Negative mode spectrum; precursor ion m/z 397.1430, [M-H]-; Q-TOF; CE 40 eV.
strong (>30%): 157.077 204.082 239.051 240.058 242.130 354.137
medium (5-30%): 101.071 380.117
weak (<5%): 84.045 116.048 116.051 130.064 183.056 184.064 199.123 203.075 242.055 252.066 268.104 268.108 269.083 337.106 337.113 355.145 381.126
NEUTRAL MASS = 398.1510
PRECURSOR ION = C21H22ClN4O2-
FRAGMENTS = 380.117 C21H19ClN3O2-; 354.137 C20H21ClN3O-; 242.130 C14H16N3O-; 240.058 C15H11ClN-; 204.082 C15H10N-; 157.077 C10H9N2-; 101.071 C4H9N2O-; 84.045 C4H6NO-
NEUTRAL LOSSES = H3N (ammonia) to 380.117, CHNO (isocyanic acid) to 354.137
FORMULA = C21H23ClN4O2
RDBE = 12
GROUPS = amide; urea; benzene ring; indole; aryl chloride
SMILES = c12ccccc1c(C(CNC(=O)CCCNC(N)=O)c1ccccc1Cl)c[nH]2
